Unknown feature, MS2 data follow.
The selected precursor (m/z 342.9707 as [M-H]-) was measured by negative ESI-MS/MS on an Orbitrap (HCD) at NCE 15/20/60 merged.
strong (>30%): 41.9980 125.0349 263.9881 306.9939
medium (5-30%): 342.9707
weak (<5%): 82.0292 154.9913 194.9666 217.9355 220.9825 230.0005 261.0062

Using [M-H]-, the arithmetic 342.9707 + 1.0073 gives 343.9780 Da for M.
Searched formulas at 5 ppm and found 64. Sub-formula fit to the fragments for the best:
C10H6FN4O5PS -0.2 ppm, 86%
C8H8F3N4O2PS2 +0.4 ppm, 85%
C11H6ClFN4O4S -0.7 ppm, 99%
C12H10ClN2O4PS -2.2 ppm, 100%
C13H10Cl2N2O3S -2.7 ppm, 100%
Rather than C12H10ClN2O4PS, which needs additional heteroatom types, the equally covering C13H10Cl2N2O3S is selected (-2.7 ppm, RDBE 9).
Product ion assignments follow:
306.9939 C13H8ClN2O3S-, loss of hydrogen chloride (ClH)
194.9666 C9H4ClOS-, loss of C4H5ClN2O2
125.0349 C5H5N2O2-, loss of C8H4Cl2OS
41.9980 CNO-, loss of C12H9Cl2NO2S; cyanate
Explained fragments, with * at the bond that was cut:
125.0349 *Cc1cc(=O)[nH]c(=O)[nH]1
The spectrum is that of 6-({[2-(2,4-dichlorophenyl)-2-oxoethyl]sulfanyl}methyl)-2,4(1H,3H)-pyrimidinedione, C13H10Cl2N2O3S, SMILES O=C(CSCc1cc(=O)[nH]c(=O)[nH]1)c1ccc(Cl)cc1Cl.
